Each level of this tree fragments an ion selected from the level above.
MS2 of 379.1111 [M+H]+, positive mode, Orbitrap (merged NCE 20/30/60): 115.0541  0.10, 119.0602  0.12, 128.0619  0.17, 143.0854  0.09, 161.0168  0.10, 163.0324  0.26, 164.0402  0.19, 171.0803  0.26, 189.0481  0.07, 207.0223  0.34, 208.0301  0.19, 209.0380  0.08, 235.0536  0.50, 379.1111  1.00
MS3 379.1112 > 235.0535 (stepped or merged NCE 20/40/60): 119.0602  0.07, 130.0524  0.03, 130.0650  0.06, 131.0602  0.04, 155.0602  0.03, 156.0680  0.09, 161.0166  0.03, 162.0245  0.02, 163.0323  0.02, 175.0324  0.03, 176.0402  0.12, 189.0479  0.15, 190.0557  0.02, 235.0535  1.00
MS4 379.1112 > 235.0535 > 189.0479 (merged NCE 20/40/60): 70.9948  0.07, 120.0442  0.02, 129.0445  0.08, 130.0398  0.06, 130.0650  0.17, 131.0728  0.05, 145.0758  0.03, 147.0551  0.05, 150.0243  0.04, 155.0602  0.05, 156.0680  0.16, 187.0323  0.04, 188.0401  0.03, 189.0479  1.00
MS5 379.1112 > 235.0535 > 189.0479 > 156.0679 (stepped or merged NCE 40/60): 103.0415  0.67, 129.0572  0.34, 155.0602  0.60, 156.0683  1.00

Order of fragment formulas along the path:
C21H19N2O3S+ -(C10H8O)-> C11H11N2O2S+ -(CH2O2)-> C10H9N2S+ -(HS)-> C10H8N2+
FORMULA	C21H18N2O3S
SMILES	O=C(O)Cn1c(SCCOc2cccc3ccccc23)nc2ccccc21
